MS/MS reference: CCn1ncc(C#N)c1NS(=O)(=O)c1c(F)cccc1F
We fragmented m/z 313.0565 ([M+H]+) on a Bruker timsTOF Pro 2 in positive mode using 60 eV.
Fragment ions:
**Intense** 108.044
**Moderate** 113.020	160.987	101.020	107.036	79.029	129.016
**Faint** 132.991	109.040	140.028	165.027
